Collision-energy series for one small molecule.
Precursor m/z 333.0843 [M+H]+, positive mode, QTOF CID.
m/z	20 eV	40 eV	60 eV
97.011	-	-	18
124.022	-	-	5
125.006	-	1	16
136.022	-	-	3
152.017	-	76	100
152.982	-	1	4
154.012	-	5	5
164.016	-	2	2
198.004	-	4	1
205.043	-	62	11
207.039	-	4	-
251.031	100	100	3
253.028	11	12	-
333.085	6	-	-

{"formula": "C15H16N4OS2", "smiles": "Cc1cnn(CCc2nc3sc4c(c3c(=O)[nH]2)CCSC4)c1"}
